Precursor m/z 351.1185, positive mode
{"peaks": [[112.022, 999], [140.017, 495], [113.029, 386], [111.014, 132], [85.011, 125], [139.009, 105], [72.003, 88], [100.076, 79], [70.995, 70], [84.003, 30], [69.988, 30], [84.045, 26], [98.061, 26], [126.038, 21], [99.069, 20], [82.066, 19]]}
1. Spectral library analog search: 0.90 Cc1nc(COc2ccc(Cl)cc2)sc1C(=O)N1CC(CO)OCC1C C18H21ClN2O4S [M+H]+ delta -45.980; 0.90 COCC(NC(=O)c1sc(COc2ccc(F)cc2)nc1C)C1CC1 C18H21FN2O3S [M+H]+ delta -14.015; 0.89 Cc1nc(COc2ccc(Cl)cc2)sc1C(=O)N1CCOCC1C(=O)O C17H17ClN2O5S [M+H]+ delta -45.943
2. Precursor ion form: [M+H]+
3. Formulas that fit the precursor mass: C13H22ClF3O5 (+1.2 ppm), C16H24ClFO3S (-1.9 ppm), C17H19FN2O3S (+3.4 ppm); 102 CHNOPSFCl formulas within 10 ppm
4. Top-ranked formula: C17H19FN2O3S
5. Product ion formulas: 113.029 C5H7NS+; 112.022 C5H6NS+; 111.014 C5H5NS+
6. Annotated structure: Cc1nc(COc2ccc(F)cc2)sc1C(=O)N1CCOC(C)C1
7. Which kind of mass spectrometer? Bruker timsTOF Pro 2
8. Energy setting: 60 eV
